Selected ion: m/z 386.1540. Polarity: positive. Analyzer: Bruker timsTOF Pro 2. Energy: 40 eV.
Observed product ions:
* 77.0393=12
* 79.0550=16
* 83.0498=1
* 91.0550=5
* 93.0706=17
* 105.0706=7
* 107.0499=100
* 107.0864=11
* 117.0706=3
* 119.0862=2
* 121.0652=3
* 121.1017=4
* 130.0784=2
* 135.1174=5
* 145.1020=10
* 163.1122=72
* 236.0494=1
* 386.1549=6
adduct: [M+H]+
formula: C20H23N3O3S
groups: aniline nitrogen, benzene ring, pyrimidine
smiles: CC(C)COc1cccc(CNc2ncnc3ccc(S(C)(=O)=O)cc23)c1
